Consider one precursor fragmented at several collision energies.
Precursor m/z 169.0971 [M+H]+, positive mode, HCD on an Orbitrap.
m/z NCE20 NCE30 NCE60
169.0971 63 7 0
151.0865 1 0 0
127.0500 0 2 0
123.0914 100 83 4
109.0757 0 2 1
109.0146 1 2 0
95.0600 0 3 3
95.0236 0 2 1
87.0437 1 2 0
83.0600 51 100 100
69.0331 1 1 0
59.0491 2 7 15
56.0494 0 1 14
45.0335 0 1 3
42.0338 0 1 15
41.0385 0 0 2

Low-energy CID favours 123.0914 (C7H11N2+), whereas high-energy CID favours 83.0600 (C4H7N2+).
1. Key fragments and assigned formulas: 123.0914 C7H11N2+, 83.0600 C4H7N2+, 59.0491 C3H7O+
2. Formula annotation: C8H12N2O2
3. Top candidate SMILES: Cc1ccn(C(C)(C)C(=O)O)n1
4. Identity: 2-methyl-2-(3-methyl-1H-pyrazol-1-yl)propanoic acid
